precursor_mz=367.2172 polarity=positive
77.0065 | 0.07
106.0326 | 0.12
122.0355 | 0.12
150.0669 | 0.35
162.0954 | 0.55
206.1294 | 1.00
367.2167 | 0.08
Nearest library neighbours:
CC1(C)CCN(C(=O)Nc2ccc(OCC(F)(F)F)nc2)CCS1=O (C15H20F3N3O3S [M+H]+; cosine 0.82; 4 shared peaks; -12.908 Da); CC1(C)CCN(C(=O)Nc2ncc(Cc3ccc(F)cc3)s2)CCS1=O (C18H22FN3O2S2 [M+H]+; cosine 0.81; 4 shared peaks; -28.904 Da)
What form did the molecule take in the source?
[M+H]+
Elemental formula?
C18H30N4O2S
Equivalents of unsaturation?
6
Structure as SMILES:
CC(C)Cn1ncc(NC(=O)N2CCS(=O)C(C)(C)CC2)c1C1CC1
Instrument:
Bruker timsTOF Pro 2
Which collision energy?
20/40/60 eV combined
Collision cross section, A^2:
189.2
